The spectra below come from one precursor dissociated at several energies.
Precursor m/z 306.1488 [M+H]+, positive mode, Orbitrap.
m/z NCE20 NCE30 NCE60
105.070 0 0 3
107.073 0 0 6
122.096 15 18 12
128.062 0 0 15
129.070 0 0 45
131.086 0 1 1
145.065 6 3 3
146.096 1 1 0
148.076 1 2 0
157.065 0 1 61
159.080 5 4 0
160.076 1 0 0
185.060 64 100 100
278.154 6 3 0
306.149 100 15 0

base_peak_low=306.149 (C20H20NO2+); base_peak_high=185.060 (C12H9O2+)
- Assign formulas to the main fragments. 185.060 C12H9O2+; 157.065 C11H9O+; 129.070 C10H9+; 128.062 C10H8+; 122.096 C8H12N+
- Formula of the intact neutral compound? C20H19NO2
- Please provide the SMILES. Cc1ccc(C)c(NC(=O)C2=Cc3ccc(C)cc3OC=C2)c1
